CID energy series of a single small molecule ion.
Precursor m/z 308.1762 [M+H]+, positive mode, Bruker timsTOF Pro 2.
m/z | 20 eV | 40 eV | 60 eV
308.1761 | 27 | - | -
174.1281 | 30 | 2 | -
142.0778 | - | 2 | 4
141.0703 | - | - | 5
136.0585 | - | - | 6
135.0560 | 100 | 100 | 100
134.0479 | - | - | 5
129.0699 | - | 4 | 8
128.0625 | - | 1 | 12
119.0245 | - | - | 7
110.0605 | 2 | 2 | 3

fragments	174.1281 C12H16N+; 135.0560 C7H7N2O+; 128.0625 C10H8+
formula	C19H21N3O
smiles	Cc1cc(NC(=O)N2CCC(=Cc3ccccc3)CC2)ccn1
